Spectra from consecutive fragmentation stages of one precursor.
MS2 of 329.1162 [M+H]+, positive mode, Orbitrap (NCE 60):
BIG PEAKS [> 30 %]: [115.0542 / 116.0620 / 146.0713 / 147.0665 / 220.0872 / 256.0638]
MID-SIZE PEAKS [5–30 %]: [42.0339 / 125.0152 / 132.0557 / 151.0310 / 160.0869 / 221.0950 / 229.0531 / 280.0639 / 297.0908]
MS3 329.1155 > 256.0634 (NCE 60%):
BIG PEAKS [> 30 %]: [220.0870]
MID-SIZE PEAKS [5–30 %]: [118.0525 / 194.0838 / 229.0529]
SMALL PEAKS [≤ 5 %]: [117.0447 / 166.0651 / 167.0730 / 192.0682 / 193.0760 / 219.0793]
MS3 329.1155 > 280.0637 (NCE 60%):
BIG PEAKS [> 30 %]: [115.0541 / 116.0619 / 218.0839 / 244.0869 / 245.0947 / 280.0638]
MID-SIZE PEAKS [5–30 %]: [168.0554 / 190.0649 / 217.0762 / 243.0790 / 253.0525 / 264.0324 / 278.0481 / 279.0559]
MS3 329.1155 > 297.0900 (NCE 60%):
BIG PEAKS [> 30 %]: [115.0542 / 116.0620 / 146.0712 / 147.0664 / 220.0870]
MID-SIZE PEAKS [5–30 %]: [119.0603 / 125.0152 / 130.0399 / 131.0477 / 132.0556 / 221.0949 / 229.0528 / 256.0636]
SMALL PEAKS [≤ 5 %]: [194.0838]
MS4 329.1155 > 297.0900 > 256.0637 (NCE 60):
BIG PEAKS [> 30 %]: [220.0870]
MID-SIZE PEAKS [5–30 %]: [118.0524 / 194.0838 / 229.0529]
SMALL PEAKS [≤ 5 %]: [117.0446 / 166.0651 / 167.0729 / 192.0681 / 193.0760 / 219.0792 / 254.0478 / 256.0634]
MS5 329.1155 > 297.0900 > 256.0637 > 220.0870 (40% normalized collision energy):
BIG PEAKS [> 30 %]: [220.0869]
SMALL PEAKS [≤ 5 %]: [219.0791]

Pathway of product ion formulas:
C17H18ClN4O+ -(CH7NO)-> C16H11ClN3+
C17H18ClN4O+ -(CH4O)-> C16H14ClN4+ -(C2H3N)-> C14H11ClN3+ -(ClH)-> C14H10N3+
Chemical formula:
C17H17ClN4O
Enter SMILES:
n1ccc2c(NCC(C)(OC)c3cccc(Cl)c3)ncnc2c1
